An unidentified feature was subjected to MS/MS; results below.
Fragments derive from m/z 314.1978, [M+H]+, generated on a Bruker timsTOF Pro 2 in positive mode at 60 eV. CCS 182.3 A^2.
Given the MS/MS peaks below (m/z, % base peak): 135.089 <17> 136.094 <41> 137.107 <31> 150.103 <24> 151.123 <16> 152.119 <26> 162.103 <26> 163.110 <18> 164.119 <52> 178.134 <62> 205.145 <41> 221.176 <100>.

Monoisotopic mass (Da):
313.1903
What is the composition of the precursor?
C17H24N5O+
Label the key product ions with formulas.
221.176 C12H21N4+; 178.134 C10H16N3+; 164.119 C9H14N3+
Suggest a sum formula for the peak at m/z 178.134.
C10H16N3+
Name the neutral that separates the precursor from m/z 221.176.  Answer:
C5H3NO
Formula:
C17H23N5O
How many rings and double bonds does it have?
9
Groups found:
amide; aniline nitrogen; piperazine; pyrimidine
Structure, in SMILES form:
Cc1cc(N2CCN(C(=O)c3ccc[nH]3)CC2)nc(C(C)C)n1
